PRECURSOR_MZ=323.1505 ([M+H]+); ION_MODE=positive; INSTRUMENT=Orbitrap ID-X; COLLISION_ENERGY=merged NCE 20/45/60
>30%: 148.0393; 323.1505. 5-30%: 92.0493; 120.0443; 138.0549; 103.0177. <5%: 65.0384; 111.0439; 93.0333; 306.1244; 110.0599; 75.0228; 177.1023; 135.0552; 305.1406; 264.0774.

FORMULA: C18H18N4O2
FRAGMENTS: 148.0393 C8H6NO2+, 120.0443 C7H6NO+, 103.0177 C7H3O+, 92.0493 C6H6N+
SMILES: CCCn1c(NC(=O)c2cccc(C(N)=O)c2)nc2ccccc21
NAME: Takinib
